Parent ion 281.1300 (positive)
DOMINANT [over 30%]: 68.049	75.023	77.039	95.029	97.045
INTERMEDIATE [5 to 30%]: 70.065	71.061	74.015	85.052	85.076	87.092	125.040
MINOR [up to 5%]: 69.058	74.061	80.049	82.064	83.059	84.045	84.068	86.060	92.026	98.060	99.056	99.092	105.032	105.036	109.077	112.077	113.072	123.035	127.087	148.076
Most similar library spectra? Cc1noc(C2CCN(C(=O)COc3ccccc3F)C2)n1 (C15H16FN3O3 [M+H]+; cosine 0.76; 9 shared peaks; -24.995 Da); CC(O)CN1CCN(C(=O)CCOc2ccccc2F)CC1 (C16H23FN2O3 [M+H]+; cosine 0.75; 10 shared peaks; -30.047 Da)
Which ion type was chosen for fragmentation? [M+H]+
What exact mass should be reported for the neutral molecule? 280.1223
Give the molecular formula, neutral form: C14H17FN2O3
Groups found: amide; benzene ring; piperazine; aryl fluoride
Report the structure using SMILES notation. CC(=O)N1CCN(C(=O)COc2ccccc2F)CC1
Name: 1-(4-acetylpiperazin-1-yl)-2-(2-fluorophenoxy)ethan-1-one
Instrument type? Bruker timsTOF Pro 2
CE: 60 eV
CCS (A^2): 163.3
